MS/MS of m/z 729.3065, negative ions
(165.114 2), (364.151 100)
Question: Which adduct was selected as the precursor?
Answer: [2M-H]-
Question: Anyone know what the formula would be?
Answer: C16H18F3N7
Question: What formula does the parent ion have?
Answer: C32H35F6N14-
Question: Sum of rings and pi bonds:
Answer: 10
Question: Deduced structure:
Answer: CN(C)c1n[nH]c(C2CCN(c3nc(C(F)(F)F)ccc3C#N)CC2)n1
Question: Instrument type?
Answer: Bruker timsTOF Pro 2
Question: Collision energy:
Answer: 40 eV
Question: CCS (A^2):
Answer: 264.1
